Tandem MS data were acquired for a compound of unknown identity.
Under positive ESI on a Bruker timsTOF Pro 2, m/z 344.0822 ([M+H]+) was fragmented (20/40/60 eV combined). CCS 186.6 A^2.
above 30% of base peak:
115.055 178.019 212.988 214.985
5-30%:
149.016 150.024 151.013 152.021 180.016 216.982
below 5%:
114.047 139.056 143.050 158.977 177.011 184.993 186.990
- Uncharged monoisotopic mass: 343.0742
- What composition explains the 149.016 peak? C9H6Cl+
- What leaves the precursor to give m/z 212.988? C6H13NO2
- Formula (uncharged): C16H19Cl2NO3
- Output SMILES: OC1(CNCC2=Cc3cc(Cl)cc(Cl)c3OC2)CCOCC1
- Compound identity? 4-({[(6,8-dichloro-2H-chromen-3-yl)methyl]amino}methyl)oxan-4-ol
